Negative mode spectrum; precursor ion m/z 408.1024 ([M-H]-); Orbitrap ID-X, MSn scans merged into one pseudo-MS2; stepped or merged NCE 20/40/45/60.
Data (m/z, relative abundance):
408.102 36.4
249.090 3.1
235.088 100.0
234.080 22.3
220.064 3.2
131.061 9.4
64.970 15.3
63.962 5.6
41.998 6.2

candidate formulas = C21H19N3O4S (+0.1 ppm), C10H24FN5O7S2 (-1.1 ppm), C12H28ClN3O6S2 (-2.8 ppm), C18H17F2N3O6 (+2.8 ppm); 97 CHNOPSFCl formulas within 5 ppm
formula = C21H19N3O4S
groups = sulfonamide, benzene ring, furan
name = N-[(5-METHYLFURAN-2-YL)METHYL]-3-[3-(4-METHYLPHENYL)-1,2,4-OXADIAZOL-5-YL]BENZENE-1-SULFONAMIDE
smiles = Cc1ccc(-c2noc(-c3cccc(S(=O)(=O)NCc4ccc(C)o4)c3)n2)cc1
